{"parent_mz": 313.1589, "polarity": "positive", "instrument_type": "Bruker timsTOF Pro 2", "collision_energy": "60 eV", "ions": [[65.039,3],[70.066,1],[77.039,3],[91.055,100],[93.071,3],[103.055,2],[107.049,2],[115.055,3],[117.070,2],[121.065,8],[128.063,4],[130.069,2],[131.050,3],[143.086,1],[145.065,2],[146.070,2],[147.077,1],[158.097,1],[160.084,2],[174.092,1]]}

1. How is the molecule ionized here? [M+H]+
2. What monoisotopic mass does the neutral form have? 312.1508
3. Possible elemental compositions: C12H25FN2O4S (-0.9 ppm), C15H24N2O3S (+2.8 ppm), C13H26F2N2S2 (+3.4 ppm), C14H26ClFO4 (+4.0 ppm), C14H27Cl2FN2 (-6.1 ppm); 34 CHNOPSFCl formulas within 10 ppm
4. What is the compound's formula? C15H24N2O3S
5. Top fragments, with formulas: 128.063 C10H8+, 121.065 C8H9O+, 115.055 C9H7+, 91.055 C7H7+, 77.039 C6H5+
6. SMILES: COc1ccccc1CC1CCCN1S(=O)(=O)NC(C)C
